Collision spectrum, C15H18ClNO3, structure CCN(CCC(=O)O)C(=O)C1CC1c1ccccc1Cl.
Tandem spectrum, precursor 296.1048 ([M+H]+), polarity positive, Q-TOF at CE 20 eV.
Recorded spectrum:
296.1052 9 C15H19ClNO3+
278.0951 15 C15H17ClNO2+
236.0846 10 C13H15ClNO+
179.0266 100 C10H8ClO+
151.0317 2 C9H8Cl+
144.0579 32
143.0499 3 C10H7O+
118.0868 41 C5H12NO2+
Collision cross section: 164.5
